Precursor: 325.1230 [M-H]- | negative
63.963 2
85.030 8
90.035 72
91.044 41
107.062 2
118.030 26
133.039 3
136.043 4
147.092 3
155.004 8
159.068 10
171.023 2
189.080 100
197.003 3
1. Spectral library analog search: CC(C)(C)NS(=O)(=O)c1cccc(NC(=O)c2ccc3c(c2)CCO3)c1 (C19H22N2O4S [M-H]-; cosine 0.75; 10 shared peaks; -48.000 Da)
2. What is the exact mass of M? 326.1300
3. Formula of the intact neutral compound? C15H22N2O4S
4. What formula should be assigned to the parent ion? C15H21N2O4S-
5. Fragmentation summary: 189.080 C11H11NO2-, 91.044 C6H5N-, 90.035 C6H4N-
6. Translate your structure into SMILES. C1OCCC1C(=O)Nc1cccc(S(=O)(=O)NC(C)(C)C)c1
7. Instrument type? Bruker timsTOF Pro 2
8. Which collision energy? 60 eV
9. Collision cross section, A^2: 178.8
